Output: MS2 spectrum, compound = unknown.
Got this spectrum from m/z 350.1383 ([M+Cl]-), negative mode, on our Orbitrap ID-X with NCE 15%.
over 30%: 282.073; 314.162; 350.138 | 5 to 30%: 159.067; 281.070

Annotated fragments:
314.162 C16H20N5O2-; 159.067 C8H7N4-
What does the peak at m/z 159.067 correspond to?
C8H7N4-
Molecular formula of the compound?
C16H21N5O2
Calculate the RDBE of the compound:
9
Key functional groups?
methoxy, urea, benzene ring
Output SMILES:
COCCC1(CNC(=O)Nc2cccc(-n3ccnn3)c2)CC1
